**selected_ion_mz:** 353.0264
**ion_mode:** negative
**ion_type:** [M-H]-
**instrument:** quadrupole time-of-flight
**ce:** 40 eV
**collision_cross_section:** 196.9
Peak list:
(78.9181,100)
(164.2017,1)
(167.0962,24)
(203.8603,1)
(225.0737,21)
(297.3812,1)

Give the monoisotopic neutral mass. 354.0328. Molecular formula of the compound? C13H15BrN4O3. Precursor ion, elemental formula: C13H14BrN4O3-. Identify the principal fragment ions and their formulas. 78.9181 Br-. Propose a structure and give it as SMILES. Cc1oc(Br)cc1C(=O)N1CCCCC1c1nc(=O)[nH][nH]1.
